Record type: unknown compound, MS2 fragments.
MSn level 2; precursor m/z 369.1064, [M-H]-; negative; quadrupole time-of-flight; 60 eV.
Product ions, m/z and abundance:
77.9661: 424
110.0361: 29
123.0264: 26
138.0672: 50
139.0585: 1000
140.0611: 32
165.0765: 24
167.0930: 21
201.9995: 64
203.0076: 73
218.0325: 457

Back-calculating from [M-H]-, 369.1064 + 1.0073 yields a neutral mass of 370.1137 Da.
Mass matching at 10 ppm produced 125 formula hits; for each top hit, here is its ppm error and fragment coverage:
C15H22N4O3S2 +0.9 ppm, 100%
C12H18ClF3N6O2 +1.3 ppm, 100%
C12H23FN4O4S2 -2.2 ppm, 100%
C10H17F3N8O2S -2.8 ppm, 100%
Tie-break: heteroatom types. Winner C15H22N4O3S2 (+0.9 ppm, RDBE 7); runner-up C12H18ClF3N6O2 needs more element kinds.
The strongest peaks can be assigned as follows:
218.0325 C8H12NO2S2-, loss of C7H9N3O
201.9995 C7H8NO2S2-, loss of C8H13N3O
139.0585 C8H11S-, loss of C7H10N4O3S
138.0672 C6H8N3O-, loss of C9H13NO2S2
77.9661 NO2S-, loss of C15H21N3OS
Final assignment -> 5-{1-[(5-tert-butylthiophen-2-yl)sulfonyl]piperidin-4-yl}-2,3-dihydro-1H-1,2,4-triazol-3-one, C15H22N4O3S2, CC(C)(C)c1ccc(S(=O)(=O)N2CCC(c3nc(=O)[nH][nH]3)CC2)s1
